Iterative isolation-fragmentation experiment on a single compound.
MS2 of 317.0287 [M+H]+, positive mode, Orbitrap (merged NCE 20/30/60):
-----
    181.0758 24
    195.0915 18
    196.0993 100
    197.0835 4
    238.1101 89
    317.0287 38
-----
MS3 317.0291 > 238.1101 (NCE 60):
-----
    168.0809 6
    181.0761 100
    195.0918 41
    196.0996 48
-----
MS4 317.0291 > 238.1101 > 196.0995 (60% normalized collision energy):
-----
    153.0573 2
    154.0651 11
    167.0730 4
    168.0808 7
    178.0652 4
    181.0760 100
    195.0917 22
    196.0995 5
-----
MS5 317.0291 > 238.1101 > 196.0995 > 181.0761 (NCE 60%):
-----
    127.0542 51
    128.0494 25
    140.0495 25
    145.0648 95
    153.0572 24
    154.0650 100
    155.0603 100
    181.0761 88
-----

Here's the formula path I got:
C15H14BrN2O+ -(Br)-> C15H14N2O+ -(C2H2O)-> C13H12N2+ -(CH3)-> C12H9N2+
1. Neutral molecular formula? C15H13BrN2O
2. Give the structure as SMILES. CC(=O)Nc1ccc2c(c1)c1cc(Br)ccc1n2C
3. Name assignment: N-(6-bromo-9-methyl-9H-carbazol-3-yl)acetamide
